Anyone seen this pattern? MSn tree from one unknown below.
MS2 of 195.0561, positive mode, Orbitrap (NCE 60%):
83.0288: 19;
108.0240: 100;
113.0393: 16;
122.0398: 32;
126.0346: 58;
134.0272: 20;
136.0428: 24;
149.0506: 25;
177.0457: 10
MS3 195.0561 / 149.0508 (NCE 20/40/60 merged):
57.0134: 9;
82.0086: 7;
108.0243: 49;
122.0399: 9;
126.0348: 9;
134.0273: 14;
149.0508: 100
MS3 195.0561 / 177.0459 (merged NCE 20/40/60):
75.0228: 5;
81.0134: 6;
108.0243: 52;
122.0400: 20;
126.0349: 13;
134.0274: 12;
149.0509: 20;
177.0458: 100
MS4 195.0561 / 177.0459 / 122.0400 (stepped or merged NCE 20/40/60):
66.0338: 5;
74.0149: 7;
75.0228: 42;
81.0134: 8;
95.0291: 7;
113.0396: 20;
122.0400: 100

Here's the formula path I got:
C9H8FN2O2+, minus CH2O2 gives C8H6FN2+
C9H8FN2O2+, minus H2O gives C9H6FN2O+, minus C2HNO gives C7H5FN+
Name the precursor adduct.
[M+H]+
What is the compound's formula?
C9H7FN2O2
Structure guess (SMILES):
Cn1ncc2ccc(F)c(C(=O)O)c21
